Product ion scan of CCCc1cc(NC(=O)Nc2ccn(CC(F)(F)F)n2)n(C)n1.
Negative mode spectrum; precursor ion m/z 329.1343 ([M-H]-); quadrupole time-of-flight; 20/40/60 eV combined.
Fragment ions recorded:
138.1038 100 C7H12N3-
170.0177 34 C6H2F2N3O-
123.0804 33
164.0443 32 C5H5F3N3-
190.0238 19 C6H3F3N3O-
96.0254 18
81.0332 13
329.1344 12 C13H16F3N6O-
116.0319 7 C5H4F2N-
136.0877 3 C7H10N3-
124.0313 3 C5H3FN3-
94.0409 3 C4H4N3-
CCS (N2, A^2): 183.2
